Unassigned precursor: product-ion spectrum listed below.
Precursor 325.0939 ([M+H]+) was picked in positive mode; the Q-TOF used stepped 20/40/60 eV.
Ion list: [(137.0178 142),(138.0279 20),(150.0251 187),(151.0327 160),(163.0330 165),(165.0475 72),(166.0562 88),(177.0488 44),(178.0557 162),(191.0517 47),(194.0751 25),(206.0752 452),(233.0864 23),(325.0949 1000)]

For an [M+H]+ ion, the uncharged species has mass 325.0939 - 1.0073 = 324.0866 Da.
Mass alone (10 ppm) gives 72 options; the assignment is C14H14F2N4OS, error +3.0 ppm, RDBE 9.
The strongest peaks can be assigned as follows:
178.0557 C9H10N2S+, loss of C5H5F2N2O
165.0475 C8H9N2S+, loss of C6H6F2N2O
163.0330 C8H7N2S+, loss of C6H8F2N2O
151.0327 C7H7N2S+, loss of C7H8F2N2O
150.0251 C7H6N2S+, loss of C7H9F2N2O
Portions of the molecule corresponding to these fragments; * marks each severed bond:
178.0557 *c1nc(C)nc2sc(CC)cc12
151.0327 *c1cc2c(*)nc(C)nc2s1
150.0251 *c1cc2c(*)nc(C)nc2s1
Match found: C14H14F2N4OS / CCc1cc2c(NCc3cc(C(F)F)on3)nc(C)nc2s1
